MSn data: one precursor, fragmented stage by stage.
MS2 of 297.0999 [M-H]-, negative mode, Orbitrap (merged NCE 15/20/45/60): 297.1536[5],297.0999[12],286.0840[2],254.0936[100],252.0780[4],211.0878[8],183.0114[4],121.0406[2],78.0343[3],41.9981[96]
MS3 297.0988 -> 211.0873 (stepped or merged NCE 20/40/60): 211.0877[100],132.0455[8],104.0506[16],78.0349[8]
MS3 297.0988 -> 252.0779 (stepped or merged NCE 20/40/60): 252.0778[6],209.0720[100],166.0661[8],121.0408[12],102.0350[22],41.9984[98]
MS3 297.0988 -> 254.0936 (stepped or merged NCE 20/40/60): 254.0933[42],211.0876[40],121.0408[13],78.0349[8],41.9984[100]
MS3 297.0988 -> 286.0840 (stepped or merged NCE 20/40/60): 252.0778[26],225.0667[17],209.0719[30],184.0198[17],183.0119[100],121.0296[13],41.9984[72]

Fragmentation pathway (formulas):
C15H13N4O3- -(C2H2N2O2)-> C13H11N2O-
C15H13N4O3- -(CH3NO)-> C14H10N3O2-
C15H13N4O3- -(CHNO)-> C14H12N3O2-
- Neutral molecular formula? C15H14N4O3
- Suggested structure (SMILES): NC(=O)c1cccc(C(=O)NC(C(N)=O)c2ccccc2)n1
